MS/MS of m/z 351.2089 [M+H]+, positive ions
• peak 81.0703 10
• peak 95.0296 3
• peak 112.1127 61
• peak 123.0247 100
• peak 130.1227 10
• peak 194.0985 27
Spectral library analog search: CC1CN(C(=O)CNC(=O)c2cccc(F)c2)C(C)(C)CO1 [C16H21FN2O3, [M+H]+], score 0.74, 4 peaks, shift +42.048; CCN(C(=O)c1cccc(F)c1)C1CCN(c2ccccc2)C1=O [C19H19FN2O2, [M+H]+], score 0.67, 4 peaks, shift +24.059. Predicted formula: C19H27FN2O3. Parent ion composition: C19H28FN2O3+. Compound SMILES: CC(C)C(NC(=O)c1ccccc1F)C(=O)N(C)CC1(O)CCCC1. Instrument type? Bruker timsTOF Pro 2. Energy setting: 40 eV. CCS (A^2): 182.3.
